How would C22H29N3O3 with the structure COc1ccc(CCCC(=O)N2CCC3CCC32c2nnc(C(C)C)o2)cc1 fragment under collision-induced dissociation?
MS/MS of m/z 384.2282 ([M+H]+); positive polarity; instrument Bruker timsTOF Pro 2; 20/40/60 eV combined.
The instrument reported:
#m/z	relative abundance	annotation
82.0657	14	C5H8N+
96.0814	37	C6H10N+
121.0674	32	C8H9O+
127.0874	5
135.0815	9	C9H11O+
138.1036	14	C7H12N3+
144.0579	9	C8H6N3+
149.0976	3	C10H13O+
159.0813	9	C11H11O+
177.0920	28	C11H13O2+
208.1455	100	C11H18N3O+
384.2288	56	C22H30N3O3+
